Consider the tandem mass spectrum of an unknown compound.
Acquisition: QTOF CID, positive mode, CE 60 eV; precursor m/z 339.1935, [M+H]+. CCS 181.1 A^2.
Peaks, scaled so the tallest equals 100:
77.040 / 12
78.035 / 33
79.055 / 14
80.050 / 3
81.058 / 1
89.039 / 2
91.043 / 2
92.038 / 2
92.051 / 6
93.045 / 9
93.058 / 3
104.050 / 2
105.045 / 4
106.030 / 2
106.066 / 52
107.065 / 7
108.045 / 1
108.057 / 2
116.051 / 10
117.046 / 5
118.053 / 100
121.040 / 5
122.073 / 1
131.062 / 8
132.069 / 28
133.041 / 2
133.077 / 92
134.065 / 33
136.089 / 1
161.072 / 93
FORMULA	C18H22N6O
SMILES	c1nc(NC2CC2)ccc1C(=O)N1CCCN(c2cccnn2)CC1
